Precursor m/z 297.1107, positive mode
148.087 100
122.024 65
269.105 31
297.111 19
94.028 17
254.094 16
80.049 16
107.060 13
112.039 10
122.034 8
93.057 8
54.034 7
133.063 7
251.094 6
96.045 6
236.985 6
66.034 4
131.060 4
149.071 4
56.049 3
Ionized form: [M+H]+. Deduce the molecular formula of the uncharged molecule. C14H12N6O2. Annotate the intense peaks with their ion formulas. 122.024 C6H4NO2+; 96.045 C5H6NO+; 80.049 C5H6N+; 66.034 C4H4N+. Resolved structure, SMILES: Cc1nnnn1-c1cccc(NC(=O)c2ccc(=O)[nH]c2)c1. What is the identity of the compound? 6-hydroxy-N-[3-(5-methyl-1H-1,2,3,4-tetrazol-1-yl)phenyl]pyridine-3-carboxamide. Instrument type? Orbitrap ID-X. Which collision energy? NCE 15/20/60 merged.
